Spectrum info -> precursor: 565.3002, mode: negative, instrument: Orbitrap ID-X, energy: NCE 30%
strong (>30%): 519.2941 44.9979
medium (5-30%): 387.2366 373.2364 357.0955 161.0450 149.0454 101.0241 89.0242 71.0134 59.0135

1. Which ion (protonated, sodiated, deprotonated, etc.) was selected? [M+HCOO]-
2. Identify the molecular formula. C29H44O8
3. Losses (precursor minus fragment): CH2O2 (formic acid from the adduct) to 519.2941
4. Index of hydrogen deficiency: 8
5. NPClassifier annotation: Terpenoids / Steroids / Cardenolides
6. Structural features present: lactone, alcohol, glycoside, steroid-type tetracycle
7. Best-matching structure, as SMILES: CC1OC(OC2CCC3(C)C(CCC4C3CCC3(C)C(C5=CC(=O)OC5)CCC43O)C2)C(O)C(O)C1O
8. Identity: Evomonoside
9. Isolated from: Erysimum marshallii, Thevetia peruviana, Thevetia ahouai
